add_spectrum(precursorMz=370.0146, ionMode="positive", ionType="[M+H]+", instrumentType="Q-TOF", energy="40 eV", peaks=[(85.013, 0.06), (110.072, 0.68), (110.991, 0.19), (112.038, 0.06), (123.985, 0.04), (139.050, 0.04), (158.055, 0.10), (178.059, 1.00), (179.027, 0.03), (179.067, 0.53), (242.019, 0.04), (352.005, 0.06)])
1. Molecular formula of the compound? C11H10F3N3O4S2
2. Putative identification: 5-{[5-methyl-1-(2,2,2-trifluoroethyl)-1H-pyrazol-3-yl]sulfamoyl}thiophene-3-carboxylic acid
3. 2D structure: Cc1cc(NS(=O)(=O)c2cc(C(=O)O)cs2)nn1CC(F)(F)F
